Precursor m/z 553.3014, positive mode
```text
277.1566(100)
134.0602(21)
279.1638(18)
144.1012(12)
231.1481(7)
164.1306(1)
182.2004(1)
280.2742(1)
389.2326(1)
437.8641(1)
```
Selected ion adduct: [2M+H]+
Which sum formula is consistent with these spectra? C15H20N2O3
What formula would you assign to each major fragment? 277.1566 C15H21N2O3+, 231.1481 C14H19N2O+, 144.1012 C7H14NO2+, 134.0602 C8H8NO+
Structural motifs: carboxylic acid, amide, pyridine, piperidine
2D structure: C(C(=O)N1CCC(C)(C(=O)O)CC1)c1cnccc1C
Which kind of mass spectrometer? Bruker timsTOF Pro 2
CE: 60 eV
Collision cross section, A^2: 219.2
